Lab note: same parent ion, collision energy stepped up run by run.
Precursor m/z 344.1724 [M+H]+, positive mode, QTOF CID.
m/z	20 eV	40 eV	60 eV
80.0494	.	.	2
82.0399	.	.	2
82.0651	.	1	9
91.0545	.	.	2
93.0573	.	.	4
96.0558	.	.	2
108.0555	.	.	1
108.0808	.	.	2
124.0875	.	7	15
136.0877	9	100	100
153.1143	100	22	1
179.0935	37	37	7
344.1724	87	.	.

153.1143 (C7H13N4+) rules the low-energy spectrum, and 136.0877 (C7H10N3+) rules the high-energy one.
Q: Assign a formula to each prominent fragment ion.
179.0935 C8H11N4O+, 153.1143 C7H13N4+, 136.0877 C7H10N3+, 124.0875 C6H10N3+
Best-fit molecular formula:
C17H21N5O3
Structure, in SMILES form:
O=C(NCc1nnc2n1CCCC2)NCC1COc2ccccc2O1
